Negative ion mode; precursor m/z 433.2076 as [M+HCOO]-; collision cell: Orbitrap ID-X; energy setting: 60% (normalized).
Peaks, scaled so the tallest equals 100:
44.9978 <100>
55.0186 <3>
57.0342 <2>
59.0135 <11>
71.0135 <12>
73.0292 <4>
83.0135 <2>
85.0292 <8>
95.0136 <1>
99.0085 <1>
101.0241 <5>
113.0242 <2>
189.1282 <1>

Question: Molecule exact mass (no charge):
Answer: 388.2097
Question: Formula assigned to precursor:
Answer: C20H33O10-
Question: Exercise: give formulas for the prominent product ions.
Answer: 101.0241 C4H5O3-; 85.0292 C4H5O2-; 73.0292 C3H5O2-; 71.0135 C3H3O2-; 59.0135 C2H3O2-; 44.9978 CHO2-
Question: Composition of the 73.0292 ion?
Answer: C3H5O2-
Question: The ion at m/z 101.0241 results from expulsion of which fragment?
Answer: C16H28O7
Question: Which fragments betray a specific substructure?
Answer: 59.0135 = acetate or sugar cross-ring ion
Question: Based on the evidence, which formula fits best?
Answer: C19H32O8
Question: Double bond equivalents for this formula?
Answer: 4
Question: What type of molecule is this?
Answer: Prenol lipids / Terpene glycosides
Question: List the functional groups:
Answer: ketone; alcohol; glycoside
Question: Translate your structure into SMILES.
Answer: CC(=O)CCC1=C(C)C(OC2OC(CO)C(O)C(O)C2O)C(O)CC1(C)C
